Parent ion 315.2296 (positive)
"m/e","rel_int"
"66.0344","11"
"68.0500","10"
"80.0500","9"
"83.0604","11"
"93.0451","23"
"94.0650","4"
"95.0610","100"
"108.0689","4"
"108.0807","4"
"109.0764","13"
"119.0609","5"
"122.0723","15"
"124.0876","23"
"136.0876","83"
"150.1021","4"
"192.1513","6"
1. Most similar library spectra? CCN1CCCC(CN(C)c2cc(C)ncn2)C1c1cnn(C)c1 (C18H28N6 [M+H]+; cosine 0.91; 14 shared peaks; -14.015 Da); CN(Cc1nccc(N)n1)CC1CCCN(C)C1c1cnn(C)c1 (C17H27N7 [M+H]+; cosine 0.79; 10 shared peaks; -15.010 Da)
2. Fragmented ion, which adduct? [M+H]+
3. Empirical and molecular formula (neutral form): C17H26N6
4. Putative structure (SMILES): Cc1cc(N(C)CC2CCCN(C)C2c2cnn(C)c2)ncn1
5. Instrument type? Bruker timsTOF Pro 2
6. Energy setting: 60 eV
7. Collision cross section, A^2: 175.3
